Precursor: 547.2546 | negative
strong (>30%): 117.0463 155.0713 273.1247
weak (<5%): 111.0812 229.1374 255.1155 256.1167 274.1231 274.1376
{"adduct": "[2M-H]-", "formula": "C15H18N2O3", "fragments": "273.1247 C15H17N2O3-, 255.1155 C15H15N2O2-, 155.0713 C8H11O3-, 117.0463 C7H5N2-", "smiles": "CCC(CC)(CC(=O)Nc1cccc(C#N)c1)C(=O)O", "name": "3-[(3-cyanophenyl)carbamoyl]-2,2-diethylpropanoic acid", "instrument": "Bruker timsTOF Pro 2", "collision_energy": "40 eV", "ccs": "233.6"}
